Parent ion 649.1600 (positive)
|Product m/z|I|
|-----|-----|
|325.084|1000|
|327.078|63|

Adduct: [2M+H]+
Formula: C12H15F3N2O3S
Instrument: Bruker timsTOF Pro 2
Collision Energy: 20 eV
Ccs: 229.4
